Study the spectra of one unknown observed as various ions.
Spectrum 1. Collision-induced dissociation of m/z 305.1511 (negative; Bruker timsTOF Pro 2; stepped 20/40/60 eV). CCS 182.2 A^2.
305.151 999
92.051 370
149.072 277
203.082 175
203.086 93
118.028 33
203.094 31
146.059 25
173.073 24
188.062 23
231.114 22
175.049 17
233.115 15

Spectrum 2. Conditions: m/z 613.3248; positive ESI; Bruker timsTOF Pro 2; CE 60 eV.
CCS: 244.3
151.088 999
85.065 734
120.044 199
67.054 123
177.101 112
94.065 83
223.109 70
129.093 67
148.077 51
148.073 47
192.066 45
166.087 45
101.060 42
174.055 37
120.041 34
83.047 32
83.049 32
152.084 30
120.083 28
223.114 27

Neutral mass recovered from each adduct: 306.1584 from 305.1511 as [M-H]-; 306.1588 from 613.3248 as [2M+H]+.
1. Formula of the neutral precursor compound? C16H22N2O4
2. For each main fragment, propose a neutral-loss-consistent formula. from the [2M+H]+ precursor, 177.101 C10H13N2O+, 151.088 C8H11N2O+, 120.044 C7H6NO+, 85.065 C5H9O+, 67.054 C5H7+
3. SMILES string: CNC(=O)c1ccc(NC(=O)C(C)OCC2CCCO2)cc1
4. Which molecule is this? N-methyl-4-{2-[(oxolan-2-yl)methoxy]propanamido}benzamide
